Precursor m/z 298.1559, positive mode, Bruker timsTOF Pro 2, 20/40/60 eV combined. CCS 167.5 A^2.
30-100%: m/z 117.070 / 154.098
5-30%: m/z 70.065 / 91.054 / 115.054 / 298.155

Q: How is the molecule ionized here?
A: [M+H]+
Q: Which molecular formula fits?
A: C17H19N3O2
Q: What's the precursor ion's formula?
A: C17H20N3O2+
Q: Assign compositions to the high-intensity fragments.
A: 154.098 C7H12N3O+, 117.070 C9H9+, 70.065 C4H8N+
Q: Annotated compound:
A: 3-[1-(2,3-dihydro-1H-indene-1-carbonyl)pyrrolidin-2-yl]-5-methyl-1,2,4-oxadiazole
Q: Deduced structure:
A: Cc1nc(C2CCCN2C(=O)C2CCc3ccccc32)no1
